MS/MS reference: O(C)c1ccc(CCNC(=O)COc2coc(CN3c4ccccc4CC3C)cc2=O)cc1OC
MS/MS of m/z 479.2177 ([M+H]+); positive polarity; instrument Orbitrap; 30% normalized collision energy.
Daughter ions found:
big peaks (30-100%): [298.1074]
mid-size peaks (5-30%): [270.1123 / 111.0440 / 139.0390]
small peaks (0-5%): [167.0340 / 144.0809]
